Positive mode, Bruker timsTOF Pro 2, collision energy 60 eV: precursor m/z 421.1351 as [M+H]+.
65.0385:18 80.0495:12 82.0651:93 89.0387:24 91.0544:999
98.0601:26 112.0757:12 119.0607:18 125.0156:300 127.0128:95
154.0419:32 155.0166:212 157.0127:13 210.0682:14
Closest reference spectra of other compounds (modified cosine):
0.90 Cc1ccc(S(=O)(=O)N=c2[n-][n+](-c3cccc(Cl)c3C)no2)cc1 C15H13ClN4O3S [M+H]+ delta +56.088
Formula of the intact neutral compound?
C21H25ClN2O3S
Note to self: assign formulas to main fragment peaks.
155.0166 C7H7O2S+, 154.0419 C8H9ClN+, 125.0156 C7H6Cl+, 91.0544 C7H7+, 82.0651 C5H8N+
Degrees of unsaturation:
10
Tentative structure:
Cc1ccc(S(=O)(=O)N2CCC(C(=O)N(C)Cc3cccc(Cl)c3)CC2)cc1
